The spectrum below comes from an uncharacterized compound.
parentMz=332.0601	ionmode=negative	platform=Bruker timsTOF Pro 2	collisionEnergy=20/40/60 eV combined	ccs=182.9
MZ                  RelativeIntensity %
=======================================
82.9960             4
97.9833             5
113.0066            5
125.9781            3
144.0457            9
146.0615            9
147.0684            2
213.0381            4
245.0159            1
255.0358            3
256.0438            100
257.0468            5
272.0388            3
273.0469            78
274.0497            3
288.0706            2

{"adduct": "[M-H]-", "fragments": "273.0469 C14H11NO3S-; 256.0438 C14H10NO2S-; 146.0615 C9H8NO-; 144.0457 C9H6NO-; 113.0066 C5H5OS-; 97.9833 C4H2OS-; 82.9960 C4H3S-", "formula": "C16H15NO5S", "smiles": "c12ccc(C(NC(=O)c3sccc3OC)C(=O)O)cc1CCO2", "name": "2-(2,3-dihydro-1-benzofuran-5-yl)-2-[(3-methoxythiophen-2-yl)formamido]acetic acid"}
